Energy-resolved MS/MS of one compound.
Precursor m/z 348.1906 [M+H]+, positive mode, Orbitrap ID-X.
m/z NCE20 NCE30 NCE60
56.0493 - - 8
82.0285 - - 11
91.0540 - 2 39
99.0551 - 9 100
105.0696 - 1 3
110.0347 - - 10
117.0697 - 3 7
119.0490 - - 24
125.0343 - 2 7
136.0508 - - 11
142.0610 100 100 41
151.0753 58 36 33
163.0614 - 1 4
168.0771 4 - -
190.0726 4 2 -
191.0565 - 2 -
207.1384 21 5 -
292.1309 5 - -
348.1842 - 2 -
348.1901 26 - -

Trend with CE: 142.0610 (C5H8N3O2+) dominant early, 99.0551 (C4H7N2O+) dominant late.
Question: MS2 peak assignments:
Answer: 151.0753 C9H11O2+; 142.0610 C5H8N3O2+; 136.0508 C6H6N3O+; 119.0490 C8H7O+; 99.0551 C4H7N2O+; 91.0540 C7H7+; 82.0285 C4H4NO+
Question: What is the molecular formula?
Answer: C18H25N3O4
Question: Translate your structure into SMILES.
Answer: C(C)CCOc1ccc(C(C)NC(=O)c2cc(=O)[nH]n2C)cc1OC
